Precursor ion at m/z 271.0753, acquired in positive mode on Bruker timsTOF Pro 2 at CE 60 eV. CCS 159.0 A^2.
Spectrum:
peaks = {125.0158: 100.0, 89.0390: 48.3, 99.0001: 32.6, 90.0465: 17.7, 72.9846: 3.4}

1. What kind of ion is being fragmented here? [M+H]+
2. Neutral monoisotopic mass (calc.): 270.0672
3. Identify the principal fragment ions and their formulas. 125.0158 C7H6Cl+, 90.0465 C7H6+, 89.0390 C7H5+
4. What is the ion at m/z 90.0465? C7H6+
5. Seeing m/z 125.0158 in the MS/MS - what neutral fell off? C7H6N4
6. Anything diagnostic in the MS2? 125.0158 = chlorobenzyl
7. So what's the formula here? C14H11ClN4
8. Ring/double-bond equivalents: 11
9. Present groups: aniline nitrogen, benzene ring, pyridine, aryl chloride
10. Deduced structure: Clc1cccc(CNc2ccc3nccnc3n2)c1
